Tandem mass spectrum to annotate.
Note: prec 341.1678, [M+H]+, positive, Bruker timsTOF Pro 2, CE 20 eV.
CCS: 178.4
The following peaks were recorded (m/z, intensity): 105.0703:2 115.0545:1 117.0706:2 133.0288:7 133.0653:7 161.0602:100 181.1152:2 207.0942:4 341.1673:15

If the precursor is [M+H]+, then M = 341.1678 - 1.0073 = 340.1605 Da.
47 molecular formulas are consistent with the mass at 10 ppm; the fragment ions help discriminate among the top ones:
C19H26ClFO2 0.0 ppm, 100%
C18H26FO3P +0.5 ppm, 100%
C12H20N8O4 -0.7 ppm, 100%
C17H22F2N2O3 +2.0 ppm, 100%
C21H25O2P +3.8 ppm, 100%
Both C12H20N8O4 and C17H22F2N2O3 rationalize the MS/MS pattern to the same extent, and the correct formula is C17H22F2N2O3 (+2.0 ppm, RDBE 7).
Candidate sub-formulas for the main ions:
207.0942 C8H13F2N2O2+, loss of C9H10O
161.0602 C10H9O2+, loss of C7H14F2N2O
133.0653 C9H9O+, loss of C8H14F2N2O2
133.0288 C8H5O2+, loss of C9H18F2N2O
Substructure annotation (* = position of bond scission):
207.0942 *C(=O)N1CCN(CC(F)(F)CO)CC1
161.0602 *C(=O)c1ccccc1OCC=C
133.0653 *c1ccccc1OCC=C
133.0288 *COc1ccccc1C(*)=O
Name: 2,2-difluoro-3-{4-[2-(prop-2-en-1-yloxy)benzoyl]piperazin-1-yl}propan-1-ol; Formula: C17H22F2N2O3; SMILES: C=CCOc1ccccc1C(=O)N1CCN(CC(F)(F)CO)CC1
